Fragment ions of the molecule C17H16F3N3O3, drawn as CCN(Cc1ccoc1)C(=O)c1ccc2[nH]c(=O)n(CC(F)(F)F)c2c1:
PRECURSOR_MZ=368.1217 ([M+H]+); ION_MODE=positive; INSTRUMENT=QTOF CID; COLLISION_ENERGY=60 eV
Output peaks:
high: 215.044, 81.034, 187.049, 165.047, 243.040
mid: 167.042, 137.052, 146.048, 242.054, 118.053, 195.037, 140.031
Collision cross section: 181.3
